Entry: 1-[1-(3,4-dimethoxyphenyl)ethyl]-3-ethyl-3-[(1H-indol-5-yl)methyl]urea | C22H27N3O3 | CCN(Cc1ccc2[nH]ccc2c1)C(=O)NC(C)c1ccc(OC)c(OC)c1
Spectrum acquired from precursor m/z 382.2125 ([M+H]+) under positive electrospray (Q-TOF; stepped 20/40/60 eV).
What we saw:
above 30% of base peak | 165.0917 [C10H13O2+]	130.0655 [C9H8N+]
5-30% | 150.0681	134.0728	133.0653 [C9H9O+]	105.0701 [C8H9+]	101.0711 [C4H9N2O+]
below 5% | 135.0445 [C8H7O2+]	103.0543 [C8H7+]
